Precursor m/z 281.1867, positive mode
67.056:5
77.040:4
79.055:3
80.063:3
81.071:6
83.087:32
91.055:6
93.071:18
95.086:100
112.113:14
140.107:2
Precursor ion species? [M+H]+
Neutral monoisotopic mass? 280.1787
Formula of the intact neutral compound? C15H24N2O3
Which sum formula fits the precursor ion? C15H25N2O3+
Any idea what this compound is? methyl 1-({[(cyclopent-3-en-1-yl)carbamoyl]amino}methyl)cyclohexane-1-carboxylate
Translate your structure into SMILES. COC(=O)C1(CNC(=O)NC2CC=CC2)CCCCC1
MS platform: Bruker timsTOF Pro 2
Energy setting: 60 eV
CCS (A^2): 167.4
